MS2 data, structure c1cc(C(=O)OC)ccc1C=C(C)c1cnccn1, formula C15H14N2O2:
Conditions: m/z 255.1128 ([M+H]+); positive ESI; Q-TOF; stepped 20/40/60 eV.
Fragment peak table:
FAINT [0-5%] at m/z 127.0539 [C10H7+], 128.0592, 139.0548 [C11H7+], 140.0557, 154.0647, 239.0822 [C14H11N2O2+].
MODERATE [5-30%] at m/z 115.0547 [C9H7+], 141.0679, 166.0658 [C12H8N+], 167.0724, 180.0699 [C12H8N2+], 181.0766 [C12H9N2+], 193.0766 [C13H9N2+], 194.0838 [C13H10N2+], 255.1133 [C15H15N2O2+].
INTENSE [30-100%] at m/z 195.0922 [C13H11N2+], 223.0875 [C14H11N2O+].
Ion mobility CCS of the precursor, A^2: 171.4
